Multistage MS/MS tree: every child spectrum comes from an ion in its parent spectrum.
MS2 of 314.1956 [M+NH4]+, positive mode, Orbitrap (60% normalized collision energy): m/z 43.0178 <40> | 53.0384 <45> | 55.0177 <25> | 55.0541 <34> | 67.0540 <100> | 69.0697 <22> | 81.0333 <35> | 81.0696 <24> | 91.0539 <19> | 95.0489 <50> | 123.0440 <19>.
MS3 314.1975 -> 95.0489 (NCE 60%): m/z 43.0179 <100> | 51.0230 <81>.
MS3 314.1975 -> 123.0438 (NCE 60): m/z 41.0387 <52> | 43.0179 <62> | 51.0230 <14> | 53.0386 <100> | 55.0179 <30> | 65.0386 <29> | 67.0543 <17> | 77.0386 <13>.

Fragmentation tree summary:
C16H28NO5+ -(C10H21NO4)-> C6H7O+
C16H28NO5+ -(C9H21NO3)-> C7H7O2+
1. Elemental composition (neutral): C16H24O5
2. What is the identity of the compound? Ovalicin
3. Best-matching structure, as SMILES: COC1C(=O)CCC2(CO2)C1(O)C1(C)OC1CC=C(C)C
